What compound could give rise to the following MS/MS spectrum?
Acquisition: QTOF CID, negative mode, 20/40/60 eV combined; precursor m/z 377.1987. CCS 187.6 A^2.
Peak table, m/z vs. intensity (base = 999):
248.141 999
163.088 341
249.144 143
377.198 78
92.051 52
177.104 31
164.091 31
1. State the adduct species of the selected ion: [M-H]-
2. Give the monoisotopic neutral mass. 378.2056
3. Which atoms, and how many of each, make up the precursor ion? C22H25N4O2-
4. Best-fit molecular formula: C22H26N4O2
5. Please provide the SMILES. CCNC(=O)c1cccc(NC(=O)CN(CC)Cc2ccc3[nH]ccc3c2)c1
